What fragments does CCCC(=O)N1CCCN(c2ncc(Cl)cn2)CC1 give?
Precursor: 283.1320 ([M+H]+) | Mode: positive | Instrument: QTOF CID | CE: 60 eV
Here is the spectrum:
170.0485	7
156.0330	25
142.0174	100
130.0174	7
129.0220	6
115.0061	18
114.0113	6
112.9911	15
107.0486	10
